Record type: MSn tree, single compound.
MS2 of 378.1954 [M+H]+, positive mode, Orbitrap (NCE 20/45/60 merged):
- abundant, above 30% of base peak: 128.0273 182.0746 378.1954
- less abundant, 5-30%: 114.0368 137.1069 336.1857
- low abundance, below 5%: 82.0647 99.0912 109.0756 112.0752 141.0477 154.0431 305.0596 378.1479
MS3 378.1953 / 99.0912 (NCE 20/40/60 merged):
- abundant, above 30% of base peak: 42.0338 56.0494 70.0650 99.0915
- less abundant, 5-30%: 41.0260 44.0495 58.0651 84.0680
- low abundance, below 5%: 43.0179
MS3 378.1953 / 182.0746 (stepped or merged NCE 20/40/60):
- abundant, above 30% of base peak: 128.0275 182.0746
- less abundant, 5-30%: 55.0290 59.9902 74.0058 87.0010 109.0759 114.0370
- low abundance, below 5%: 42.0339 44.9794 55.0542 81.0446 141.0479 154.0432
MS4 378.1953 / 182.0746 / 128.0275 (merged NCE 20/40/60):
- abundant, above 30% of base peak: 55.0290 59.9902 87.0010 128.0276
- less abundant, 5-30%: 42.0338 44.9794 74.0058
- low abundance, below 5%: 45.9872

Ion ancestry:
C18H28N5O2S+, minus C13H17N3O2S gives C5H11N2+
C18H28N5O2S+, minus C10H16N2O2 gives C8H12N3S+, minus C4H6 gives C4H6N3S+
formula	C18H27N5O2S
smiles	CC(=O)N1CCN(CC#CCOC2CCN(c3nc(C)ns3)CC2)CC1
